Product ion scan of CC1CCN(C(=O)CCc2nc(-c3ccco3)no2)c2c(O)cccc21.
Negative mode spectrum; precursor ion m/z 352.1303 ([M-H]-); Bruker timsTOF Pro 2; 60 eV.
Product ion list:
  120.046 -> 0.09 C7H6NO-
  132.046 -> 0.10 C8H6NO-
  134.061 -> 1.00 C8H8NO-
  146.062 -> 0.04 C9H8NO-
  147.068 -> 0.04
  158.061 -> 0.05 C10H8NO-
  160.077 -> 0.11 C10H10NO-
  162.093 -> 0.76 C10H12NO-
Ion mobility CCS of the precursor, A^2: 189.5
